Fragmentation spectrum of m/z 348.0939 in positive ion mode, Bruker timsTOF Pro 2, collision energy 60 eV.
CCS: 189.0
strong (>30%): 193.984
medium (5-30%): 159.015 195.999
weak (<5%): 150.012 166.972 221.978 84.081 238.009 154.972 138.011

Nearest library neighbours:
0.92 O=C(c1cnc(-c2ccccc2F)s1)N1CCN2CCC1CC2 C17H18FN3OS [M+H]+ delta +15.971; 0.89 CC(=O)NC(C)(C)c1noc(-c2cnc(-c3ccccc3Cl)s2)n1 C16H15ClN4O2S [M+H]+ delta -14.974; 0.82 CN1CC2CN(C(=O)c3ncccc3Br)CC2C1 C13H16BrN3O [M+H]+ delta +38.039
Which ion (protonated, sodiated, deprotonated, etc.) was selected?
[M+H]+
Molecular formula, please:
C17H18ClN3OS
Enter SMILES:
O=C(c1cnc(-c2ccccc2Cl)s1)N1CCN2CCC1CC2
